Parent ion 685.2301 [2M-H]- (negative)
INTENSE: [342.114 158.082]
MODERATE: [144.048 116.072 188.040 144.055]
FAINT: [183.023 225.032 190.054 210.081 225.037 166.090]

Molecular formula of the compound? C14H21N3O5S. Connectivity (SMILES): Cc1cc(NC(=O)C(C)SCC(=O)NC(C(=O)O)C(C)C)no1. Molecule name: (2S)-3-methyl-2-[2-({1-[(5-methyl-1,2-oxazol-3-yl)carbamoyl]ethyl}sulfanyl)acetamido]butanoic acid. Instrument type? Bruker timsTOF Pro 2. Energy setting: 40 eV. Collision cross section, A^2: 253.7.
